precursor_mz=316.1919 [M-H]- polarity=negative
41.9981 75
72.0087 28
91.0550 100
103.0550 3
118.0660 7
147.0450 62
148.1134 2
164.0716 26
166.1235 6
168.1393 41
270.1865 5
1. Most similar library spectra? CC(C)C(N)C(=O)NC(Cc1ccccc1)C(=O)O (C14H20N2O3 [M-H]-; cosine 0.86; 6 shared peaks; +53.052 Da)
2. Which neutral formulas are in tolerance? C19H27NO3 (+0.3 ppm), C17H29F2NS (+0.9 ppm), C13H28N5O2P (+3.5 ppm); 8 CHNOPSFCl formulas within 5 ppm
3. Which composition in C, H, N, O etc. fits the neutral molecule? C19H27NO3
4. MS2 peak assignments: 168.1393 C10H18NO-; 166.1235 C10H16NO-; 164.0716 C9H10NO2-; 147.0450 C9H7O2-; 118.0660 C8H8N-; 91.0550 C7H7-; 72.0087 C2H2NO2-; 41.9981 CNO-
5. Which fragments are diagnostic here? 41.9981 = cyanate
6. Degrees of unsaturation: 7
7. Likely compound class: Organic acids and derivatives > Carboxylic acids and derivatives > Amino acids, peptides, and analogues
8. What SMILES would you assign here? CC(C)C1CCC(C(=O)NC(Cc2ccccc2)C(=O)O)CC1
9. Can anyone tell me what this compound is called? nateglinide
10. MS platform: Orbitrap ID-X
11. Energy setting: NCE 60
